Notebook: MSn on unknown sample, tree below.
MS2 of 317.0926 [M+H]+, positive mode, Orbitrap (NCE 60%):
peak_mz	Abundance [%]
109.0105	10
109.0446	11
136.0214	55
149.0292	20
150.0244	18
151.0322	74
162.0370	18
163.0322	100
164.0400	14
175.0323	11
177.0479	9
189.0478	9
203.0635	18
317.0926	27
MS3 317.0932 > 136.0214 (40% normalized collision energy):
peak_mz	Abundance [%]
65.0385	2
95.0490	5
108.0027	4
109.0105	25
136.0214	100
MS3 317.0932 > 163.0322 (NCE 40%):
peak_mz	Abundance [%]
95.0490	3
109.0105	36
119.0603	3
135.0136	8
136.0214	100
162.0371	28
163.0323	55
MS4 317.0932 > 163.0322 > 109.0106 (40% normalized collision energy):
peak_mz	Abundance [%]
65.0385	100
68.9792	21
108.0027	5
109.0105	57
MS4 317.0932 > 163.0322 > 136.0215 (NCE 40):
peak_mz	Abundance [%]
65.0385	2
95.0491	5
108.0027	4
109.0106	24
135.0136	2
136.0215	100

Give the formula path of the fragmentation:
C14H16F3N2OS+ -(C7H10F3NO)-> C7H6NS+
C14H16F3N2OS+ -(C6H9F3O)-> C8H7N2S+ -(C2H2N2)-> C6H5S+
C14H16F3N2OS+ -(C6H9F3O)-> C8H7N2S+ -(CHN)-> C7H6NS+
{"formula": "C14H15F3N2OS", "smiles": "c12ccccc1nc(N1CCC(C(O)C(F)(F)F)CC1)s2"}
